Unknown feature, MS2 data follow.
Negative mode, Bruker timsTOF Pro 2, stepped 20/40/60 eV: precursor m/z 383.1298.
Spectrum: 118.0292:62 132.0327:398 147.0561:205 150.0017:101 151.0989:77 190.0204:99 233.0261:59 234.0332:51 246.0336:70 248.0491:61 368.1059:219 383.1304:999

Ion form [M-H]-; neutral M computed as 383.1298 + 1.0073 = 384.1371.
Elemental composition C18H20N6O2S (+0.6 ppm, RDBE 12), picked from 130 formulas within 10 ppm.
Interpreting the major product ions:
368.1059 C17H16N6O2S-, loss of a methyl radical (CH3)
248.0491 C11H10N3O2S-, loss of C7H9N3
246.0336 C11H8N3O2S-, loss of C7H11N3
233.0261 C8H5N6OS-, loss of C10H14O
190.0204 C7H4N5S-, loss of C11H15NO2
151.0989 C7H11N4-, loss of C11H8N2O2S
150.0017 C7H4NOS-, loss of C11H15N5O
Confirmed: COc1ccc(Nc2nc(C(=O)N3CCCCC3c3nc[nH]n3)cs2)cc1 (C18H20N6O2S).
WARNING: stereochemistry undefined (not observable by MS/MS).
